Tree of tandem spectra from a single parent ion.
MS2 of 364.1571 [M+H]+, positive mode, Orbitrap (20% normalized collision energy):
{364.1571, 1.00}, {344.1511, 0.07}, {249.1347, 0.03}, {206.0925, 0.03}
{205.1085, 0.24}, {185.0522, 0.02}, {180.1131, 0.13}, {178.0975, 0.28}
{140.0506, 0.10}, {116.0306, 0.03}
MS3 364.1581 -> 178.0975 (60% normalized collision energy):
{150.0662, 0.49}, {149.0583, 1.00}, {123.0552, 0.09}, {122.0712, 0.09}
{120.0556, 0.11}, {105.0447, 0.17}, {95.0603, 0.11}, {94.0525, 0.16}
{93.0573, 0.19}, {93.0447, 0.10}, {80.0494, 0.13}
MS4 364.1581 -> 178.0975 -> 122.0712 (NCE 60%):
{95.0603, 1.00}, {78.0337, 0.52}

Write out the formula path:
C17H20F2N5O2+ -(C8H8F2N2O)-> C9H12N3O+ -(C3H4O)-> C6H8N3+
Composition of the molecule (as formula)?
C17H19F2N5O2
Molecular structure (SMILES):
CCn1nc2c(cc1=O)CN(C(=O)NC(C)c1c(F)cncc1F)CC2
